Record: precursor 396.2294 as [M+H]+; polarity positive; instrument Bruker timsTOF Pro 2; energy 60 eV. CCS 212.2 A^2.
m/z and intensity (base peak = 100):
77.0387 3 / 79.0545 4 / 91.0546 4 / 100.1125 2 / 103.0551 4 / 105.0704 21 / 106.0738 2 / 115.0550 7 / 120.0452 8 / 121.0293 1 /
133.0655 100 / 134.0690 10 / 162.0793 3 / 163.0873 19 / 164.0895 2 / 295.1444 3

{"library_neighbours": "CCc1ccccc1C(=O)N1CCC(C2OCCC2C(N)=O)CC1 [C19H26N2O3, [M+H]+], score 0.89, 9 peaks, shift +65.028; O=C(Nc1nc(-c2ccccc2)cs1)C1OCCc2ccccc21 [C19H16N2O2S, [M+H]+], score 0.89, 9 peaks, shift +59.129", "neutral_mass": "395.2209", "formula": "C23H29N3O3", "precursor_ion": "C23H30N3O3+", "fragments": "163.0873 C9H11N2O+, 133.0655 C9H9O+, 120.0452 C7H6NO+, 115.0550 C9H7+, 105.0704 C8H9+, 103.0551 C8H7+, 91.0546 C7H7+, 79.0545 C6H7+", "diagnostic_ions": "91.0546 = benzyl/tropylium, 77.0387 = phenyl", "smiles": "CCN(CC)CCNC(=O)c1ccc(NC(=O)C2OCCc3ccccc32)cc1", "name": "N-(4-{[2-(diethylamino)ethyl]carbamoyl}phenyl)-3,4-dihydro-1H-2-benzopyran-1-carboxamide"}
